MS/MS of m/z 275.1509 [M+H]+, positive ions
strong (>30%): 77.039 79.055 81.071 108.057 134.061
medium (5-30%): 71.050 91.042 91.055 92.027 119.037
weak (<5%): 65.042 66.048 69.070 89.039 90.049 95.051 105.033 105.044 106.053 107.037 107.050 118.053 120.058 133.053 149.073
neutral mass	274.1430
candidate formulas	C9H21F3N4S (-1.0 ppm), C6H20ClFN8O (+1.3 ppm), C11H19FN4O3 (-1.8 ppm), C14H18N4O2 (+2.4 ppm), C9H19ClN8 (+5.5 ppm); 13 CHNOPSFCl formulas within 10 ppm
formula	C14H18N4O2
rdbe	8
smiles	COc1cccc(-c2nnn(CCC3CCCO3)n2)c1
instrument	Bruker timsTOF Pro 2
collision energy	60 eV
ccs	165.1
